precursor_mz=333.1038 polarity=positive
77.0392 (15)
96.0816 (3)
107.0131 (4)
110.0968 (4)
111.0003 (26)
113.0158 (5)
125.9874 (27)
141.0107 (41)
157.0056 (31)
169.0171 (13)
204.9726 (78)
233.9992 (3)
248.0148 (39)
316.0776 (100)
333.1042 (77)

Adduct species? [M+H]+
Formula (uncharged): C14H21ClN2O3S
Compound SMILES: COc1ccc(S(=O)(=O)N2CCCC(C(C)N)C2)cc1Cl
Which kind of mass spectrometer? Bruker timsTOF Pro 2
CE: 20/40/60 eV combined
Collision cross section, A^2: 178.7
